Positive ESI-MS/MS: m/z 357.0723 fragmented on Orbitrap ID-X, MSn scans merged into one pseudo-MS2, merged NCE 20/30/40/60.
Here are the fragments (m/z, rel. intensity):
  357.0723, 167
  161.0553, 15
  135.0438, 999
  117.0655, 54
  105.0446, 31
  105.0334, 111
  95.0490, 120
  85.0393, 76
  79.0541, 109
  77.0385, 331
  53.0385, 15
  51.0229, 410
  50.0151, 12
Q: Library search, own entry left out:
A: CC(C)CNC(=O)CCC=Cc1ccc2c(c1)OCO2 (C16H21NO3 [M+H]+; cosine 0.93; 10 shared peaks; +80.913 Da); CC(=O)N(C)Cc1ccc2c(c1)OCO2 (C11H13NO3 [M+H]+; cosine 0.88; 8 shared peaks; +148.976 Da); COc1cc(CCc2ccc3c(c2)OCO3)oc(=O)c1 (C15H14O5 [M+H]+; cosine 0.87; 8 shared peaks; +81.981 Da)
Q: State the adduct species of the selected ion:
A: [M+H]+
Q: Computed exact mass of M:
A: 356.0653
Q: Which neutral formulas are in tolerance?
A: C18H16N2O2S2 (-0.8 ppm), C16H10F2N6S (-1.5 ppm), C13H11F3N6OS (-4.7 ppm); 72 CHNOPSFCl formulas within 5 ppm
Q: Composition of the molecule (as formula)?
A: C18H16N2O2S2
Q: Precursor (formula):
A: C18H17N2O2S2+
Q: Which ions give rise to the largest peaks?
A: 135.0438 C8H7O2+; 95.0490 C6H7O+; 77.0385 C6H5+
Q: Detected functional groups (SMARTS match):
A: thioether, benzene ring, thiophene, pyrimidine
Q: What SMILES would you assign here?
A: c1nc(SCc2ccc3c(c2)OCO3)c2c3c(sc2n1)CCCC3
